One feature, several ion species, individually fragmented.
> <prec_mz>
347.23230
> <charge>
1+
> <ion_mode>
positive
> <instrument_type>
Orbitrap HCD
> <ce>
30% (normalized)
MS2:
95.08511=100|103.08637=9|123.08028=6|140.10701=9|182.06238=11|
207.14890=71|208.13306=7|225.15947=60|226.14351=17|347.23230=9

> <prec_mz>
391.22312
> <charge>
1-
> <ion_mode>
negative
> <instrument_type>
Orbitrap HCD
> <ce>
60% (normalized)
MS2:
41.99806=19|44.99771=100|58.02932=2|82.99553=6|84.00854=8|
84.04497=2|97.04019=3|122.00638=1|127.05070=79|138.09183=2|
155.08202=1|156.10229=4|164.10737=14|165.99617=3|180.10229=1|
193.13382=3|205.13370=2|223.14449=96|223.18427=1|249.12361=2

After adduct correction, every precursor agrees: 346.2250 from 347.23230 as [M+H]+; 346.2249 from 391.22312 as [M+HCOO]-.
Formula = C20H30N2O3
Fragments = from the [M+H]+ precursor, 225.15947 C12H21N2O2+, 207.14890 C12H19N2O+, 140.10701 C8H14NO+, 103.08637 C4H11N2O+, 95.08511 C7H11+
Smiles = O=C(NC1COCC1NC(=O)C1CCC=CCC1)C1CCC=CCC1
